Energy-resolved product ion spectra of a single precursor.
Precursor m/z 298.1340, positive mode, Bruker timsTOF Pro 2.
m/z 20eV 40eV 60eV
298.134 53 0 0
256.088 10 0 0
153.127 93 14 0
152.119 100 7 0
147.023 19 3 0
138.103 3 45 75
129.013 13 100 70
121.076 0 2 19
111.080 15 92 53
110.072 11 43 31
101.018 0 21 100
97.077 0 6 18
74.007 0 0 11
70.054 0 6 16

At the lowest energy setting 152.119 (C8H14N3+) is the base peak; at the highest, 101.018 (C3H5N2S+) is.
Which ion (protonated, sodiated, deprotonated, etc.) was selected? [M+H]+
What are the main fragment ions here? 256.088 C9H14N5O2S+; 152.119 C8H14N3+; 138.103 C7H12N3+; 129.013 C4H5N2OS+; 121.076 C7H9N2+; 110.072 C5H8N3+; 101.018 C3H5N2S+; 97.077 C5H9N2+
What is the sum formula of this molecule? C12H19N5O2S
Predicted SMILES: n1(C(C)C)nc(C)c(NS(=O)(=O)c2cn(C)cn2)c1C
Identify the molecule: N-[3,5-dimethyl-1-(propan-2-yl)-1H-pyrazol-4-yl]-1-methyl-1H-imidazole-4-sulfonamide
